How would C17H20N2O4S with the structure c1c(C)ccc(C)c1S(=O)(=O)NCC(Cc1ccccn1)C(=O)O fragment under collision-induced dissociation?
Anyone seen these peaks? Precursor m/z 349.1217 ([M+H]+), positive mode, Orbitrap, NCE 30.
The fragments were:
strong (>30%): 134.0599 [C8H8NO+] 146.0599 [C9H8NO+] 164.0706 [C9H10NO2+]
weak (<5%): 331.1112 [C17H19N2O3S+] 349.1215 [C17H21N2O4S+]
